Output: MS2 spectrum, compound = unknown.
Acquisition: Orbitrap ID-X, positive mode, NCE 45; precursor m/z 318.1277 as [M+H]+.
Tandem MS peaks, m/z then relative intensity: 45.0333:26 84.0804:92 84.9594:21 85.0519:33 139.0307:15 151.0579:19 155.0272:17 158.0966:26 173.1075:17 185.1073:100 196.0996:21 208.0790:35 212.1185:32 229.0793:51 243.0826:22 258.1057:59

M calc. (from [M+H]+): 318.1277 - 1.0073 = 317.1204 Da
Searched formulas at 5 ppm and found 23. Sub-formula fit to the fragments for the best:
C16H19N3O2S +2.0 ppm, 94%
C11H14F3N7O -2.4 ppm, 62%
C15H21ClFNO3 +3.2 ppm, 54%
C14H21FNO4P +3.8 ppm, 58%
C8H23N5O4S2 +4.0 ppm, 71%
Scoring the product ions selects C16H19N3O2S (mass error +2.0 ppm, RDBE 9).
How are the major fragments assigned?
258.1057 C14H16N3S+, loss of C2H4O2
229.0793 C13H13N2S+, loss of C3H7NO2
212.1185 C13H14N3+, loss of C3H6O2S
185.1073 C12H13N2+, loss of C4H7NO2S
45.0333 C2H5O+, loss of C14H15N3OS
Possible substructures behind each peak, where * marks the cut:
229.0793 *c1c2c(nn1-c1ccc(C)cc1C)CSC2
The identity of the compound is COCC(=O)Nc1c2c(nn1-c1ccc(C)cc1C)CSC2, formula C16H19N3O2S.
